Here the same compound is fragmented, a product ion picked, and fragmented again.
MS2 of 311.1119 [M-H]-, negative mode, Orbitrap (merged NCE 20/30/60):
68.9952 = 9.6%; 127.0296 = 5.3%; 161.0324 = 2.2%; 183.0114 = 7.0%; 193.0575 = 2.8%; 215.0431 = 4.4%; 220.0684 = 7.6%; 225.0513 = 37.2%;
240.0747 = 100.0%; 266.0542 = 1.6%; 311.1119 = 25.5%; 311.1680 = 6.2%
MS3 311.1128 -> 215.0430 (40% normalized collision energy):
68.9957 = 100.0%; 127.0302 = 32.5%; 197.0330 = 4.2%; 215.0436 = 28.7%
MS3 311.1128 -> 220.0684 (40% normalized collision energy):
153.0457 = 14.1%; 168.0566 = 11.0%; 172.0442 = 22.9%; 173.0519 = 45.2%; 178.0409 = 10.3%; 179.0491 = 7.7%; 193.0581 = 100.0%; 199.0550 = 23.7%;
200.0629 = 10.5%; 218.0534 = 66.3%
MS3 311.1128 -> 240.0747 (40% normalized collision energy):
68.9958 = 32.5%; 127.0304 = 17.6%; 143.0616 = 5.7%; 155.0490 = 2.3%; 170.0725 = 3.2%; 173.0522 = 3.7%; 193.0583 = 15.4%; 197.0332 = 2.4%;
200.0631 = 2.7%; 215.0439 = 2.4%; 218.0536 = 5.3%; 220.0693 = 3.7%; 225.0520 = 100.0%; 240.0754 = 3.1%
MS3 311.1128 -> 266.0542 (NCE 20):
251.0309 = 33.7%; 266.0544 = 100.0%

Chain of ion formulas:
C14H14F3N4O- -(C3H6FNO)-> C11H8F2N3-
C14H14F3N4O- -(C3H5NO)-> C11H9F3N3-
C14H14F3N4O- -(C2H7N)-> C12H7F3N3O-
1. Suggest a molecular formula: C14H15F3N4O
2. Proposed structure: CCNC(=O)CN(C)c1nc(C(F)(F)F)nc2ccccc12
